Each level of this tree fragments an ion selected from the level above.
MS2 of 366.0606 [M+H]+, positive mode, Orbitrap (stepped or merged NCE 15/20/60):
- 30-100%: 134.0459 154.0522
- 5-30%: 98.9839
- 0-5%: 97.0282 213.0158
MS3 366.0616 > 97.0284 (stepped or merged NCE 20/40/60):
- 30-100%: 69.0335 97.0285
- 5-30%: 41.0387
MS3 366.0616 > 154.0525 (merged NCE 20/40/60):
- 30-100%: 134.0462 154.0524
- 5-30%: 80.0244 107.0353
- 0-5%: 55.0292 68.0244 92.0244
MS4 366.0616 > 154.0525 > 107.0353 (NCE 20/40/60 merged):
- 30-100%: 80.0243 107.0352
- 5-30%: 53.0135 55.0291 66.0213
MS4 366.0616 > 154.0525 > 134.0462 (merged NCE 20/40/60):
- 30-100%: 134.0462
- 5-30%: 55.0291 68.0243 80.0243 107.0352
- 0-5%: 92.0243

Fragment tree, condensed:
C10H14FN5O7P+ -(C5H9FN5O5P)-> C5H5O2+
C10H14FN5O7P+ -(C5H9O7P)-> C5H5FN5+ -(CH2FN)-> C4H3N4+
C10H14FN5O7P+ -(C5H9O7P)-> C5H5FN5+ -(FH)-> C5H4N5+
Q: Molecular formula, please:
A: C10H13FN5O7P
Q: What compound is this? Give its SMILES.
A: C1(O)C(O)C(COP(=O)(O)O)OC1n1cnc2c(N)nc(F)nc21
Q: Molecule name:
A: fludarabine phosphate
